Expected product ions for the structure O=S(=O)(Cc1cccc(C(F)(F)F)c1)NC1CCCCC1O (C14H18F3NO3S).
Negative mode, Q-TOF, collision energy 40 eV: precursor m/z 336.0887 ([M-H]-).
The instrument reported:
m=63.9635 i=34 "O2S-"
m=78.9737 i=13 "HNO2S-"
m=145.0264 i=6 "C7H4F3-"
m=159.0417 i=31 "C8H6F3-"
m=238.0166 i=100 "C8H7F3NO2S-"
m=334.0748 i=3
m=336.0894 i=24 "C14H17F3NO3S-"
